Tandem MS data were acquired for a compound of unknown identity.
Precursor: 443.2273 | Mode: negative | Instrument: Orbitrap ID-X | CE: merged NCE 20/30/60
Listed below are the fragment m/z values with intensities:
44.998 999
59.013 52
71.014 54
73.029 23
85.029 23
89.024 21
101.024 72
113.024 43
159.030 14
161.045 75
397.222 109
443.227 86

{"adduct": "[M+HCOO]-", "neutral_mass": "398.2305", "precursor_ion": "C22H35O9-", "fragments": "397.222 C21H33O7-; 161.045 C6H9O5-; 101.024 C4H5O3-; 71.014 C3H3O2-; 44.998 CHO2-", "neutral_losses": "CH2O2 (formic acid from the adduct) to 397.222", "diagnostic_ions": "113.024 = hexuronic-acid or hexose ring fragment; 59.013 = acetate or sugar cross-ring ion", "formula": "C21H34O7", "rdbe": "5", "class": "Terpene glycosides", "groups": "ketone, alcohol, glycoside", "smiles": "CC1=CC2C(CC1OC1OC(CO)C(O)C(O)C1O)C(C)CC(=O)C2C(C)C"}
